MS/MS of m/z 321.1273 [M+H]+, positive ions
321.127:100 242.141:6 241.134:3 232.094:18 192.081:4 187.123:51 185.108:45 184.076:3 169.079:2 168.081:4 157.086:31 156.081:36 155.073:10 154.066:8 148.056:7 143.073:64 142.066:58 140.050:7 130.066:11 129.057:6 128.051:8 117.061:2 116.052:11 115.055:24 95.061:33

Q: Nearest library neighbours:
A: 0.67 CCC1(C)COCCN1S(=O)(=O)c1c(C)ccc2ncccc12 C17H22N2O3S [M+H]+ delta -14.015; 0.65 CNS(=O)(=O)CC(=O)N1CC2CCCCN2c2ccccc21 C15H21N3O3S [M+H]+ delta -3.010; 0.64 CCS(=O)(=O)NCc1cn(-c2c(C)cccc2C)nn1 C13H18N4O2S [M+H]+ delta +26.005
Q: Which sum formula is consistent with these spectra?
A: C16H20N2O3S
Q: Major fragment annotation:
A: 187.123 C12H15N2+; 143.073 C10H9N+; 142.066 C10H8N+
Q: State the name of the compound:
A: N-ethyl-2-methanesulfonyl-N-[(quinolin-2-yl)methyl]propanamide
Q: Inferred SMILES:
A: CCN(Cc1ccc2ccccc2n1)C(=O)C(C)S(C)(=O)=O
Q: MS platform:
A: Bruker timsTOF Pro 2
Q: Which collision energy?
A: 20/40/60 eV combined
Q: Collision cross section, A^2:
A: 168.1
